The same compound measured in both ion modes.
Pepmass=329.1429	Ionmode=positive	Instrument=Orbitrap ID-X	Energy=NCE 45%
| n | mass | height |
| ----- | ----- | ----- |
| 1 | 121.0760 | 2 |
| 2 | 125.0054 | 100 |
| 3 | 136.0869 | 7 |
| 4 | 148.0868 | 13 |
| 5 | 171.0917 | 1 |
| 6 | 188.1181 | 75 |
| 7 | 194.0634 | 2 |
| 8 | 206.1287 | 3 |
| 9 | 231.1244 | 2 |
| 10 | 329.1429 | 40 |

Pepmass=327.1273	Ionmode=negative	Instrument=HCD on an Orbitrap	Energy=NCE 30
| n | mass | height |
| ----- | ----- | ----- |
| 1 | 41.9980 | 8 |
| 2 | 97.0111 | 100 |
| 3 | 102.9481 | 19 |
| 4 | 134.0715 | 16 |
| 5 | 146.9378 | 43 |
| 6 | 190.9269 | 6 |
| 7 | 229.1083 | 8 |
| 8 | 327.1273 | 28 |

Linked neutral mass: 328.1356 from 329.1429 as [M+H]+; 328.1346 from 327.1273 as [M-H]-
Which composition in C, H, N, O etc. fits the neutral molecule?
C17H20N4OS
Major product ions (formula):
from the [M+H]+ precursor, 188.1181 C11H14N3+; 148.0868 C8H10N3+; 136.0869 C7H10N3+; 125.0054 C6H5OS+
Can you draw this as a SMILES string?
Cc1ccc(C(=O)NC2CCN(c3ncnc4c3CCC4)C2)s1
Compound:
N-(1-{5H,6H,7H-CYCLOPENTA[D]PYRIMIDIN-4-YL}PYRROLIDIN-3-YL)-5-METHYLTHIOPHENE-2-CARBOXAMIDE
